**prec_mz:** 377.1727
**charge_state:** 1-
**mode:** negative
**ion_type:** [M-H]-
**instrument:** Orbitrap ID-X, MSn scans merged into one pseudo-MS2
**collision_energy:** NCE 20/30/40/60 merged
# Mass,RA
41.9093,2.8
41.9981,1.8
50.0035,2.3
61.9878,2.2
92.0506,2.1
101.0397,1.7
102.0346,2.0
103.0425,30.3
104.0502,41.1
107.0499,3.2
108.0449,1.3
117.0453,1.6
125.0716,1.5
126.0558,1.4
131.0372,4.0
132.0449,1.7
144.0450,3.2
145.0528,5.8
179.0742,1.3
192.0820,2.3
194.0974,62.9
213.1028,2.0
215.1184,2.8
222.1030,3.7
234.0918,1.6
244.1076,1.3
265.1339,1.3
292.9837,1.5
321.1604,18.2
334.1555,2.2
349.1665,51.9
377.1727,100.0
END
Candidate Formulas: C14H29F3N2O4S (-0.1 ppm), C20H22N6O2 (-1.2 ppm), C14H27ClF4N4O (-2.6 ppm); 45 CHNOPSFCl formulas within 5 ppm
Formula: C20H22N6O2
Precursor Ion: C20H21N6O2-
Fragments: 144.0450 C9H6NO-, 107.0499 C7H7O-, 104.0502 C7H6N-, 103.0425 C7H5N-
Smiles: O=C(CN1CCC(OCc2ccccc2)C1)Nc1cccc(-c2nn[nH]n2)c1
